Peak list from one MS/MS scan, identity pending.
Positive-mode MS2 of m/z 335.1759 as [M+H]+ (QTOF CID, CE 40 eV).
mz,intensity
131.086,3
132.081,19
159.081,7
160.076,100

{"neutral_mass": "334.1681", "precursor_ion": "C21H23N2O2+", "formula": "C21H22N2O2", "rdbe": "12", "groups": "amide; lactam; benzene ring", "smiles": "CN1C(=O)Cc2cc(CNC(=O)c3cccc4c3CCCC4)ccc21"}
